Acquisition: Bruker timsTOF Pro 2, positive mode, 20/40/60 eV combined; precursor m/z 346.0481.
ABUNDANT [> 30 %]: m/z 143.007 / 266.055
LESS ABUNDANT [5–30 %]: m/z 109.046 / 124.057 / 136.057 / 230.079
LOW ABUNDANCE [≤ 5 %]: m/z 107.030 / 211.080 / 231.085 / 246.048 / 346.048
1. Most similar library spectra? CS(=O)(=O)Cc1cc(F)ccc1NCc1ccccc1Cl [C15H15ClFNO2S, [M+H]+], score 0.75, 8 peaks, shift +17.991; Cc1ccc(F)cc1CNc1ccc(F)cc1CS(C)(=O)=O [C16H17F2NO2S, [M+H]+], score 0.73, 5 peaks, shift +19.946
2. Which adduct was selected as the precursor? [M+H]+
3. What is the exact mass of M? 345.0402
4. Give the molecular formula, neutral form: C15H14ClF2NO2S
5. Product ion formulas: 266.055 C14H11ClF2N+, 246.048 C14H10ClFN+, 230.079 C14H10F2N+
6. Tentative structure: CS(=O)(=O)Cc1cc(F)ccc1NCc1cc(Cl)ccc1F
